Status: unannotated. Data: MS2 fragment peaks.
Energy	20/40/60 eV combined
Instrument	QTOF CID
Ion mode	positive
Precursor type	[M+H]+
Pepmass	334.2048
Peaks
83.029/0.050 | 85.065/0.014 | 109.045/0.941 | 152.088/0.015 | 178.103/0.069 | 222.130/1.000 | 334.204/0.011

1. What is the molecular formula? C17H24FN5O
2. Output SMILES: C1CCC(CN(Cc2cccc(F)c2)Cc2nnnn2C(C)C)O1
